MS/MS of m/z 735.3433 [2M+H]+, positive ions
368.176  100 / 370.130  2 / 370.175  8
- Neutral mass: 367.1678
- Which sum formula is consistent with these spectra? C16H25N5O3S
- MS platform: Bruker timsTOF Pro 2
- Energy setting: 20 eV
- Collision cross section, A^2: 262.9
